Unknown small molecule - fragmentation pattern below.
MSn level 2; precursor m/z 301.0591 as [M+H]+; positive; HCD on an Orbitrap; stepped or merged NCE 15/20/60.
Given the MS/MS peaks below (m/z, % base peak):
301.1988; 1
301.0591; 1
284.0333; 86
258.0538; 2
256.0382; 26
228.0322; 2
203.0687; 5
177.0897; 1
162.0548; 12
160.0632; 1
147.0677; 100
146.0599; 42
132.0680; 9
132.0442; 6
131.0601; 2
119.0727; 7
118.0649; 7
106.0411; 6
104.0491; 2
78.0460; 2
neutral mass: 300.0528
precursor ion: C10H13N4O5S+
fragments: 284.0333 C10H10N3O5S+, 147.0677 C9H9NO+, 146.0599 C9H8NO+
formula: C10H12N4O5S
rdbe: 7
class: Organoheterocyclic compounds > Indoles and derivatives
groups: phenol, aniline nitrogen, sulfonic acid, urea, benzene ring
smiles: c1c2c(cc(O)c1N=NC(N)=O)N(C)C(S(=O)(=O)O)C2
name: Carbazochrome sulfonic acid
